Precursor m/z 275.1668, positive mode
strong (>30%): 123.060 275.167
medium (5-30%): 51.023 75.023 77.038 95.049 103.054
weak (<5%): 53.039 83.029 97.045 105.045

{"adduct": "[M+H]+", "formula": "C15H19FN4", "fragments": "123.060 C8H8F+; 103.054 C8H7+; 77.038 C6H5+; 75.023 C6H3+; 51.023 C4H3+", "groups": "secondary amine; benzene ring; piperidine; aryl fluoride", "smiles": "Cc1cc(F)ccc1Cn1cc(C2CCCNC2)nn1", "instrument": "Orbitrap ID-X, MSn scans merged into one pseudo-MS2", "collision_energy": "stepped or merged NCE 20/40/45/60"}
